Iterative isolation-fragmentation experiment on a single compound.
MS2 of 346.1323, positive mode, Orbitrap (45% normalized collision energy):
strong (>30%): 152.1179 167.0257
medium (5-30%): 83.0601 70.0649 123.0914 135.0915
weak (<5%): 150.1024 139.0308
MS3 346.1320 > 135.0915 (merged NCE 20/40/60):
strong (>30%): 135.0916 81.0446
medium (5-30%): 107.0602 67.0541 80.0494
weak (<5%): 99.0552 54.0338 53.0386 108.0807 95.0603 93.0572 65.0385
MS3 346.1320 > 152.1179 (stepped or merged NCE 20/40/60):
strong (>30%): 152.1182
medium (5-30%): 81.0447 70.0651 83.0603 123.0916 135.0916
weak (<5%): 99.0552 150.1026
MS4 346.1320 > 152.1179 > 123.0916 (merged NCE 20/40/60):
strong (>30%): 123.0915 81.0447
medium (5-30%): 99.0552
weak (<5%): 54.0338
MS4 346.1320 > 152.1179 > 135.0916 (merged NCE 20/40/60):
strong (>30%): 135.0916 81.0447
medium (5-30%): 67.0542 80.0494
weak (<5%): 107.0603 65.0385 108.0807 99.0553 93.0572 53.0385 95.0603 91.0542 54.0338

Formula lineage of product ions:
C18H21ClN3O2+ -(C10H10ClNO2)-> C8H11N2+
C18H21ClN3O2+ -(C10H7ClO2)-> C8H14N3+ -(CH3N)-> C7H11N2+
C18H21ClN3O2+ -(C10H7ClO2)-> C8H14N3+ -(H3N)-> C8H11N2+
Adduct: [M+H]+
Formula: C18H20ClN3O2
Smiles: O=C(Cc1cc(Cl)cc2c1OCC2)N1CCCC(c2ccn[nH]2)C1
